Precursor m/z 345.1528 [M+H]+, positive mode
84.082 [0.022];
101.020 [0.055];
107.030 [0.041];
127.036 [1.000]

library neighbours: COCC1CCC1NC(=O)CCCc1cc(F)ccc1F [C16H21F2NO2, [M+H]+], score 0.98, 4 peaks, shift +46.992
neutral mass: 344.1449
formula: C18H18F2N4O
precursor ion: C18H19F2N4O+
smiles: N#Cc1c[nH]c(C(=O)NC2CCCN(Cc3c(F)cccc3F)C2)c1
name: 4-cyano-N-{1-[(2,6-difluorophenyl)methyl]piperidin-3-yl}-1H-pyrrole-2-carboxamide
instrument: Bruker timsTOF Pro 2
collision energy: 60 eV
ccs: 188.0
